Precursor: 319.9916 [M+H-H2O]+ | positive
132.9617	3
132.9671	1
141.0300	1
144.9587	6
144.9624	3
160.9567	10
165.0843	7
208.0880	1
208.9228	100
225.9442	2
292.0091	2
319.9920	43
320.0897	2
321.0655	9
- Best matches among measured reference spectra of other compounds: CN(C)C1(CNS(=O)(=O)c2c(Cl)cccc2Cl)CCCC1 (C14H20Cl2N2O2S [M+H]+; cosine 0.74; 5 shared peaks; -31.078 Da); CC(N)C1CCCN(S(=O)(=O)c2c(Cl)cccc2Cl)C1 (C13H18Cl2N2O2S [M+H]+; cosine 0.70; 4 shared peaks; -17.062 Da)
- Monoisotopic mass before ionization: 336.9942
- What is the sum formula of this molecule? C12H13Cl2NO4S
- Label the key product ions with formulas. 208.9228 C6H3Cl2O2S+; 144.9587 C6H3Cl2+
- Which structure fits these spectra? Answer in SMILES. O=C(O)C1CCC(NS(=O)(=O)c2c(Cl)cccc2Cl)C1
- What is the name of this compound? rac-(1R,3S)-3-(2,6-dichlorobenzenesulfonamido)cyclopentane-1-carboxylic acid
- Instrument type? Bruker timsTOF Pro 2
- Collision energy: 20 eV
- CCS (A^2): 163.0
